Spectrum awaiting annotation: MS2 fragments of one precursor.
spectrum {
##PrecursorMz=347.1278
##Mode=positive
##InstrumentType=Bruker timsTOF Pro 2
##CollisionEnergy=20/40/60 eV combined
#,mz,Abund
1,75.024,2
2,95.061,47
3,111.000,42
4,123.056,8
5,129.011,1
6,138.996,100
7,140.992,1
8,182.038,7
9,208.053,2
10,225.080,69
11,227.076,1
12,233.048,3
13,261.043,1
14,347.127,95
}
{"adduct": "[M+H]+", "formula": "C17H19ClN4O2", "smiles": "Cn1cc(CC(=O)N2CCN(C(=O)c3cccc(Cl)c3)CC2)cn1"}
